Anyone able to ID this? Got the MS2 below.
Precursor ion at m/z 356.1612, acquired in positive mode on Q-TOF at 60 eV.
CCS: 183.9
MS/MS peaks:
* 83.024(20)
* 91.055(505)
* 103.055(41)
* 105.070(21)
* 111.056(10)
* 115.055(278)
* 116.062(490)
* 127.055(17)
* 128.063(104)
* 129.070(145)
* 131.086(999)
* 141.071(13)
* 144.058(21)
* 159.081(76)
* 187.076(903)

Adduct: [M+H]+
Formula: C19H21N3O4
Smiles: Cc1noc(C2CC(O)CN2C(=O)c2oc3c(C)ccc(C)c3c2C)n1
Name: (3R,5R)-5-(3-methyl-1,2,4-oxadiazol-5-yl)-1-(3,4,7-trimethyl-1-benzofuran-2-carbonyl)pyrrolidin-3-ol
